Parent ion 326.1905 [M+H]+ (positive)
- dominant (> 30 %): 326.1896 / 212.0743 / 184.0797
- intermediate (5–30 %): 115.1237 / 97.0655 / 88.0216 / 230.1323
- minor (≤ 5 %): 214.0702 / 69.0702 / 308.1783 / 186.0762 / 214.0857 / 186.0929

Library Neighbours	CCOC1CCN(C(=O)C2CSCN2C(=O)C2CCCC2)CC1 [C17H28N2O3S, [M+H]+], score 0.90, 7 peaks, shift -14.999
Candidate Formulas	C9H27N9S2 (+0.4 ppm), C16H27N3O2S (+2.5 ppm), C18H25F2NO2 (-6.5 ppm), C18H28ClNO2 (+7.3 ppm), C13H29Cl2N5 (+9.9 ppm); 26 CHNOPSFCl formulas within 10 ppm
Formula	C16H27N3O2S
Fragments	308.1783 C16H26N3OS+; 230.1323 C10H20N3OS+; 212.0743 C10H14NO2S+; 184.0797 C9H14NOS+; 115.1237 C6H15N2+; 97.0655 C6H9O+; 88.0216 C3H6NS+; 69.0702 C5H9+
Rdbe	5
Smiles	CCN1CCN(C(=O)C2CSCN2C(=O)C2CCCC2)CC1
Instrument	Bruker timsTOF Pro 2
Collision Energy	20 eV
Ccs	174.3
